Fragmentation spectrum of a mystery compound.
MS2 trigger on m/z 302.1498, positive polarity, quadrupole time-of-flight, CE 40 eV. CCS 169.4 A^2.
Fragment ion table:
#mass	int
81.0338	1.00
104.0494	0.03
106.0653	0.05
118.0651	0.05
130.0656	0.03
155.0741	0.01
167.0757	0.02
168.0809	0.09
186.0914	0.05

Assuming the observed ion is [M+H]+, M is 302.1498 - 1.0073 = 301.1425 Da.
Only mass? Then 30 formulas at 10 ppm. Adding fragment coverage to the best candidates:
C16H19N3O3 -0.4 ppm, 98%
C10H20N7O2P +3.0 ppm, 100%
C9H16FN9O2 +4.7 ppm, 100%
C12H15N9O +8.5 ppm, 98%
C14H16FN7 -8.6 ppm, 98%
NOTE: C16H19N3O3 and C10H20N7O2P tie on coverage -> reporting C16H19N3O3 (-0.4 ppm, RDBE 9)
Proposed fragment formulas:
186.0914 C12H12NO+, loss of C4H8N2O2
168.0809 C12H10N+, loss of C4H10N2O3
130.0656 C9H8N+, loss of C7H12N2O3
118.0651 C8H8N+, loss of C8H12N2O3
106.0653 C7H8N+, loss of C9H12N2O3
104.0494 C7H6N+, loss of C9H14N2O3
81.0338 C5H5O+, loss of C11H15N3O2
Bond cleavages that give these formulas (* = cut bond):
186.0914 *CN(Cc1ccco1)c1ccccc1
118.0651 *CN(C*)c1ccccc1
81.0338 *Cc1ccco1
Note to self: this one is CCNC(=O)NC(=O)CN(Cc1ccco1)c1ccccc1, C16H19N3O3.
